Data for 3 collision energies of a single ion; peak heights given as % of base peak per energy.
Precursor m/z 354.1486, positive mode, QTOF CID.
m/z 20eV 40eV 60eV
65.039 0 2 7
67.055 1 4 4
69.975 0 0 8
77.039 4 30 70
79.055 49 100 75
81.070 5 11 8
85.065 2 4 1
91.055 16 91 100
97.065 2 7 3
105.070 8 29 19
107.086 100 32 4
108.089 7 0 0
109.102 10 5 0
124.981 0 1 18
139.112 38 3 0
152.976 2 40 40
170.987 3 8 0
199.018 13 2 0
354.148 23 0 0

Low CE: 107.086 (C8H11+) most intense. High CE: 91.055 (C7H7+) most intense.
Adduct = [M+H]+
Fragments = 152.976 C5HN2O2S+; 139.112 C9H15O+; 124.981 C4HN2OS+; 107.086 C8H11+; 105.070 C8H9+; 91.055 C7H7+; 81.070 C6H9+; 79.055 C6H7+
Formula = C16H23N3O4S
Smiles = CCOC(=O)Nc1scnc1C(=O)NC1C(C)C(OC)C12CCC2
Name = ethyl N-[4-({3-methoxy-2-methylspiro[3.3]heptan-1-yl}carbamoyl)-1,3-thiazol-5-yl]carbamate
